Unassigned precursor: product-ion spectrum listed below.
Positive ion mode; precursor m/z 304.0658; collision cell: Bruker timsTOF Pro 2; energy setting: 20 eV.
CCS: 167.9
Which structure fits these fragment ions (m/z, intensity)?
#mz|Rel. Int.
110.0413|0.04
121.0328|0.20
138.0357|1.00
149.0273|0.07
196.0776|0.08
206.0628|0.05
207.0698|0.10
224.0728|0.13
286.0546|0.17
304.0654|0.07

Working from [M+H]+: M = 304.0658 - 1.0073 = 303.0585 Da.
51 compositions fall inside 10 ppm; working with C12H14FNO5S (+2.8 ppm; RDBE 6).
Fragment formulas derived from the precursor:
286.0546 C12H13FNO4S+, loss of water (H2O)
224.0728 C11H11FNO3+, loss of CH4O2S
196.0776 C10H11FNO2+, loss of C2H4O3S
149.0273 C5H9O3S+, loss of C7H6FNO2
138.0357 C7H5FNO+, loss of C5H10O4S
121.0328 C4H9O2S+, loss of C8H6FNO3
110.0413 C6H5FN+, loss of C6H10O5S
Confirmed: CC(C)(C(=O)Nc1cc(C(=O)O)ccc1F)S(C)(=O)=O (C12H14FNO5S).
